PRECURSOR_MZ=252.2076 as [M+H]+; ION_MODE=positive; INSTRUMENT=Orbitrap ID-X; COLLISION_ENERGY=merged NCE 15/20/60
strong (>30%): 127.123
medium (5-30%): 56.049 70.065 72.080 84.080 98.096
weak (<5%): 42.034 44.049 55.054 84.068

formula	C14H25N3O
smiles	O=C(NC1CCCCC1)N1CCN(C2CC2)CC1
